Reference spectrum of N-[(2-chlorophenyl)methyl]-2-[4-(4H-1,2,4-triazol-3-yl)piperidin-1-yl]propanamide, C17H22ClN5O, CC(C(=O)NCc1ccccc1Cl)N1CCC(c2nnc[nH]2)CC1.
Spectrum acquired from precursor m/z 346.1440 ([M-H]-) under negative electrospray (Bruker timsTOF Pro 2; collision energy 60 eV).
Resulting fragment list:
s, >30%: [94.042 107.049 149.083 151.099 177.115]
m, 5-30%: [108.057 120.058 134.074]
CCS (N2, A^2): 181.8
